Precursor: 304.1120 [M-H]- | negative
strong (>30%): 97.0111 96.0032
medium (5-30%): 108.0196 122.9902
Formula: C15H19N3O2S
Fragments: 97.0111 C5H5S-, 96.0032 C5H4S-
Smiles: O=C(Cc1cccs1)Nc1cnn(CC2CCOCC2)c1
Instrument: Orbitrap ID-X
Collision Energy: NCE 60
